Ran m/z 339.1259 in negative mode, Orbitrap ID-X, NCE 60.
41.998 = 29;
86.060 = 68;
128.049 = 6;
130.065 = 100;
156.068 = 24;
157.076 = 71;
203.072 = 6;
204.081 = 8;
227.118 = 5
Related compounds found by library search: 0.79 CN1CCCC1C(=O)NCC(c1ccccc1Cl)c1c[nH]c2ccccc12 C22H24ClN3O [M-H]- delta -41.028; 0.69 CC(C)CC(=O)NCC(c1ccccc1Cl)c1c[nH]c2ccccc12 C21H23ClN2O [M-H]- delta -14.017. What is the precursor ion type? [M-H]-. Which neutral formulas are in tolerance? C10H18F6N4O2 (-0.6 ppm), C11H25N4O4PS (-0.7 ppm), C13H17F5N4O (+2.7 ppm), C20H21ClN2O (-3.1 ppm), C14H26Cl2N2O3 (+3.3 ppm); 31 CHNOPSFCl formulas within 5 ppm. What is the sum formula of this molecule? C20H21ClN2O. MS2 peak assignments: 157.076 C10H9N2-, 130.065 C9H8N-, 86.060 C4H8NO-. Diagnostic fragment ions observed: 41.998 = cyanate. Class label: Indoles and derivatives / Indoles. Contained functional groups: amide, benzene ring, indole, aryl chloride. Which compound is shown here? N-[2-(2-chlorophenyl)-2-(1H-indol-3-yl)ethyl]-2-methylpropanamide. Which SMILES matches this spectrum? CC(C)C(=O)NCC(c1ccccc1Cl)c1c[nH]c2ccccc12.
